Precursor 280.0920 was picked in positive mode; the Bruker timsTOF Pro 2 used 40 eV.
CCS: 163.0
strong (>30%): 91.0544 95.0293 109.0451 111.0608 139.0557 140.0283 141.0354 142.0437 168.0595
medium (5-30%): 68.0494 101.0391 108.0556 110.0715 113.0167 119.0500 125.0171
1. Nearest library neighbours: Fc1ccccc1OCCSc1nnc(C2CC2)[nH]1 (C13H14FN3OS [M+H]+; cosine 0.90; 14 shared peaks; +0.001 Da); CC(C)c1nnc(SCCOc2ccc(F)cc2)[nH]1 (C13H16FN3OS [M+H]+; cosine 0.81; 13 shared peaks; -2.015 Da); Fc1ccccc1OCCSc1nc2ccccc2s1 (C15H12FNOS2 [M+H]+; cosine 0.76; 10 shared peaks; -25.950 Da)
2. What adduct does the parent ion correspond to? [M+H]+
3. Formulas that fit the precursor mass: C8H17F3NO4P (0.0 ppm), C7H14ClN7O3 (+0.2 ppm), C13H14FN3OS (+2.0 ppm), C10H15F2N3O2S (-2.1 ppm), C7H17Cl2F2N5 (+6.5 ppm); 32 CHNOPSFCl formulas within 10 ppm
4. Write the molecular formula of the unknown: C13H14FN3OS
5. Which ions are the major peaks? 168.0595 C7H10N3S+; 142.0437 C5H8N3S+; 140.0283 C5H6N3S+; 139.0557 C8H8FO+; 111.0608 C7H8F+; 109.0451 C7H6F+; 95.0293 C6H4F+; 91.0544 C7H7+
6. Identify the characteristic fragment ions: 109.0451 = fluorobenzyl
7. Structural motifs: thioether; benzene ring; aryl fluoride
8. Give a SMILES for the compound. c1ccc(F)cc1OCCSc1nnc(C2CC2)[nH]1
9. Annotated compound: 3-cyclopropyl-5-{[2-(3-fluorophenoxy)ethyl]sulfanyl}-4H-1,2,4-triazole
